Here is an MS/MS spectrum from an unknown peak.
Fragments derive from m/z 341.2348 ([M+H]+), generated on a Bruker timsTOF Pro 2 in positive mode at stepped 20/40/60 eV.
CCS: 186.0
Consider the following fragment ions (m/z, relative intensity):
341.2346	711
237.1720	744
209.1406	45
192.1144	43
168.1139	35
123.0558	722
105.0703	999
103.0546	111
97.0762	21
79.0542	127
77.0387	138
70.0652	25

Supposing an [M+H]+ ion, M works out to 341.2348 - 1.0073 = 340.2275 Da.
19 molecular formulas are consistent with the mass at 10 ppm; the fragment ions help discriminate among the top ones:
C17H29FN4O2 +0.2 ppm, 100%
C18H33N2O2P -1.3 ppm, 71%
C20H28N4O +3.6 ppm, 100%
C20H36S2 +4.9 ppm, 68%
C17H32N4OS -6.3 ppm, 100%
Fragment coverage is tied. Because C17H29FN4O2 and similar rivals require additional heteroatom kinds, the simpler C20H28N4O is chosen (+3.6 ppm; RDBE 9).
Fragment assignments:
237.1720 C12H21N4O+, loss of C8H8
209.1406 C10H17N4O+, loss of C10H12
123.0558 C6H7N2O+, loss of C14H22N2
105.0703 C8H9+, loss of C12H20N4O
103.0546 C8H7+, loss of C12H22N4O
79.0542 C6H7+, loss of C14H22N4O
77.0387 C6H5+, loss of C14H24N4O; phenyl
The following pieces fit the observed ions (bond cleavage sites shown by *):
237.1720 *N1CCC(N(CC)C(=O)c2cc(C)nn2C)C1
209.1406 *N1CCC(N(*)C(=O)c2cc(C)nn2C)C1
123.0558 *C(=O)c1cc(C)nn1C
105.0703 *C(C)c1ccccc1
What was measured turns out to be CCN(C(=O)c1cc(C)nn1C)C1CCN(C(C)c2ccccc2)C1, i.e. C20H28N4O.
